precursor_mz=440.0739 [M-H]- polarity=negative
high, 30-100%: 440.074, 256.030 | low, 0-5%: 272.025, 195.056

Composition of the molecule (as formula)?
C21H19N3O4S2
Main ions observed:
256.030 C13H8N2O2S-
Which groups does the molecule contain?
aniline nitrogen; sulfonamide; benzene ring
Give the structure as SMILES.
Cc1ccc(C)c(NS(=O)(=O)c2ccc(NC3=NS(=O)(=O)c4ccccc43)cc2)c1
Compound:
N-(2,5-dimethylphenyl)-4-[(1,1-dioxido-1,2-benzisothiazol-3-yl)amino]benzenesulfonamide
Instrument:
Orbitrap ID-X
Energy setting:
merged NCE 20/45/60
